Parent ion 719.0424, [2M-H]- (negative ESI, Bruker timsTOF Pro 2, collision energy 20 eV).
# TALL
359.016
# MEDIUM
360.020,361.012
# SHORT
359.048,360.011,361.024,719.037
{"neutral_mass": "360.0238", "formula": "C16H12N2O4S2"}
